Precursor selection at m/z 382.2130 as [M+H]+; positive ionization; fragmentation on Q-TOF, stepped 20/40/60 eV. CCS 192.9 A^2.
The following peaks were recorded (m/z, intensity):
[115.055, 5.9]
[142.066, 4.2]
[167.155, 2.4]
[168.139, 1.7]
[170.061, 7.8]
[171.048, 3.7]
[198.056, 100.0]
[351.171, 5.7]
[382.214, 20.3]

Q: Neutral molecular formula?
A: C22H27N3O3
Q: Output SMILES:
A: CNC(=O)CC1(CNC(=O)c2ccccc2Oc2cccnc2)CCCCC1
